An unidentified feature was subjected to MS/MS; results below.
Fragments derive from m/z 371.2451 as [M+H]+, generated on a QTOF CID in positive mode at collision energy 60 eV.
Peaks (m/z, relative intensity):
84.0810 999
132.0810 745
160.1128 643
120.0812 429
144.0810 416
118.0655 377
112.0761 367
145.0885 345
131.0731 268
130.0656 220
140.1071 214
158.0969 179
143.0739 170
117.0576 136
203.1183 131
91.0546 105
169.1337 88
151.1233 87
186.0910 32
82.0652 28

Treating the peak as [M+H]+ leaves a neutral of 371.2451 - 1.0073 = 370.2378 Da.
10 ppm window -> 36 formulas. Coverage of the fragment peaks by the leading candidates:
C14H30N10S +0.7 ppm, 90%
C21H30N4O2 +2.6 ppm, 100%
C14H27FN10O +6.7 ppm, 100%
C16H28F2N8 -7.2 ppm, 90%
C17H26N10 +9.8 ppm, 90%
Candidate C21H30N4O2 preferred (+2.6 ppm, RDBE 9); candidates such as C14H27FN10O achieve the same coverage only with more heteroatom kinds.
Main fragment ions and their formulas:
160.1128 C11H14N+, loss of C10H17N3O2
145.0885 C10H11N+, loss of C11H20N3O2
144.0810 C10H10N+, loss of C11H21N3O2
132.0810 C9H10N+, loss of C12H21N3O2
131.0731 C9H9N+, loss of C12H22N3O2
120.0812 C8H10N+, loss of C13H21N3O2
118.0655 C8H8N+, loss of C13H23N3O2
112.0761 C6H10NO+, loss of C15H21N3O
84.0810 C5H10N+, loss of C16H21N3O2; tetrahydropyridinium (piperidine type)
Fragments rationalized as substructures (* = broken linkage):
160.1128 *CC1CCN(C)c2ccccc21
145.0885 *C1CCN(C)c2ccccc21
144.0810 *C1CCN(C)c2ccccc21
131.0731 *C1CCN(*)c2ccccc21
Spectrum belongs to N3-cyclopropyl-N1-[(1-methyl-1,2,3,4-tetrahydroquinolin-4-yl)methyl]piperidine-1,3-dicarboxamide (C21H30N4O2); structure given as CN1CCC(CNC(=O)N2CCCC(C(=O)NC3CC3)C2)c2ccccc21.
